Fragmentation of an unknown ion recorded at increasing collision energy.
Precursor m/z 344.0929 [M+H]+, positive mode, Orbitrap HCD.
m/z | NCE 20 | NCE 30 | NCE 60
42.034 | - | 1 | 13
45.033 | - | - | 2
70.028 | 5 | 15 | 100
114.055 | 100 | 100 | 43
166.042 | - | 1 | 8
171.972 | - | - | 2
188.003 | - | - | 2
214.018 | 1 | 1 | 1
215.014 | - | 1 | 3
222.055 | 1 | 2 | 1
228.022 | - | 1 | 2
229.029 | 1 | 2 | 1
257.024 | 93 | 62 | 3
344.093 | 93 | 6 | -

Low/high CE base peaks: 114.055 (C5H8NO2+) / 70.028 (C3H4NO+).
Q: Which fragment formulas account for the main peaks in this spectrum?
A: 257.024 C11H11Cl2N2O+; 114.055 C5H8NO2+; 70.028 C3H4NO+; 42.034 C2H4N+
Q: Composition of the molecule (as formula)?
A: C15H19Cl2N3O2
Q: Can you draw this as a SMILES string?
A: O=C(N1CCOCC1)N1CCN(c2ccc(Cl)c(Cl)c2)CC1
